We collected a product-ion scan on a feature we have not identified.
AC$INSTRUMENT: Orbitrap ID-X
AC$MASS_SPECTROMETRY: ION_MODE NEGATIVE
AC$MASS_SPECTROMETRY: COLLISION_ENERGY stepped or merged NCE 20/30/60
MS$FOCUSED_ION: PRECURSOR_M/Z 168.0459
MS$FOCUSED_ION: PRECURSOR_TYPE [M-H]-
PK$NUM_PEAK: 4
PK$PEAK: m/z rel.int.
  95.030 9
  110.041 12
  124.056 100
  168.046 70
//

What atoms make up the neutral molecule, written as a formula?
C8H8FNO2
Annotated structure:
CNc1ccc(F)cc1C(=O)O
Which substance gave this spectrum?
5-fluoro-2-(methylamino)benzoic acid
